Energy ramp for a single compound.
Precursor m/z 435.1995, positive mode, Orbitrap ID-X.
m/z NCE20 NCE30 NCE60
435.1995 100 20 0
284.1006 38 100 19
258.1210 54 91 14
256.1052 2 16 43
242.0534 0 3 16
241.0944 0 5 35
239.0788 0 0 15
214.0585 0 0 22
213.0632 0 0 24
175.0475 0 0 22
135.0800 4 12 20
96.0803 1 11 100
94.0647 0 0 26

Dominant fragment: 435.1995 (C22H26F3N4O2+) at low energy, 96.0803 (C6H10N+) at high energy.
Precursor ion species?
[M+H]+
List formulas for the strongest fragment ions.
284.1006 C13H13F3N3O+, 258.1210 C12H15F3N3+, 256.1052 C12H13F3N3+, 241.0944 C12H12F3N2+, 239.0788 C12H10F3N2+, 213.0632 C10H8F3N2+, 175.0475 C7H6F3N2+, 135.0800 C9H11O+
Best-fit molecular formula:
C22H25F3N4O2
Compound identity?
N-[2-(4-methoxyphenyl)ethyl]-5-[5-(trifluoromethyl)pyridin-2-yl]-octahydropyrrolo[3,4-b]pyrrole-1-carboxamide
Please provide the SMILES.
COc1ccc(CCNC(=O)N2CCC3CN(c4ccc(C(F)(F)F)cn4)CC32)cc1
